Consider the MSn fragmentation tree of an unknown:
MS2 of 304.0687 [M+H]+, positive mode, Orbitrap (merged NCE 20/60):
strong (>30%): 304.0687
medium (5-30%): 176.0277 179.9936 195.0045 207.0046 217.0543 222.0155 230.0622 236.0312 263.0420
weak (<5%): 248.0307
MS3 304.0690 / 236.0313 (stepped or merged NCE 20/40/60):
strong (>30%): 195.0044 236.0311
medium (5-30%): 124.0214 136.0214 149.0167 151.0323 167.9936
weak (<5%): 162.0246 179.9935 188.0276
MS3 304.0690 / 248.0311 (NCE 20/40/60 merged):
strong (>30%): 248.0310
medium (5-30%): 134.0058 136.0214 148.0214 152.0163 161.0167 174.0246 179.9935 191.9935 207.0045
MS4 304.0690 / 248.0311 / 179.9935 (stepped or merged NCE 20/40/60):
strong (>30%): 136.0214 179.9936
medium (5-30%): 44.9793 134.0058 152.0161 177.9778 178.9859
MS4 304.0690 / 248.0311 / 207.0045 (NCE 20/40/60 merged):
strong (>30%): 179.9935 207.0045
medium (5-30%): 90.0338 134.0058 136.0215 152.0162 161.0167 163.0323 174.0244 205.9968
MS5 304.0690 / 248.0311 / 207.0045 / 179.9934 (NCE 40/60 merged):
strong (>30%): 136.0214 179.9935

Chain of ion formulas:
C13H14N5S2+, minus C2H4N2 gives C11H10N3S2+, minus C2H3N gives C9H7N2S2+, minus CHN gives C8H6NS2+
{"formula": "C13H13N5S2", "smiles": "CNc1nc(-c2cccc(-c3csc(NC)n3)n2)cs1"}
